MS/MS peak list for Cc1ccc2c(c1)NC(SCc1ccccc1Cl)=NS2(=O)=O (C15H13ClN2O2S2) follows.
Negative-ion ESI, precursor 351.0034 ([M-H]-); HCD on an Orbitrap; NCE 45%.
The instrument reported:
strong (>30%): 225.9880 [C8H6N2O2S2-] 162.0259 [C8H6N2S-] 131.0615 [C8H7N2-]
medium (5-30%): 351.0047 [C15H12ClN2O2S2-] 57.9755 [CNS-] 180.0126 [C8H6NO2S-]
weak (<5%): 137.0068 [C7H5OS-] 41.9983
